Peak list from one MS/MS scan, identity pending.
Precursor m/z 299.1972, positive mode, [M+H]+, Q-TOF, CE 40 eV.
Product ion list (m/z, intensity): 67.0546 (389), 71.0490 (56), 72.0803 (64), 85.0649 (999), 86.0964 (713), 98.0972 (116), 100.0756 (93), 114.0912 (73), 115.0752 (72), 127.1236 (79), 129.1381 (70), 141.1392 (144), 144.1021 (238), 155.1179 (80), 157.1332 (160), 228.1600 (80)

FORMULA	C15H26N2O4
SMILES	C1(C)C(C)N(C(=O)COCC2CCCO2)C(C)C(=O)N1C
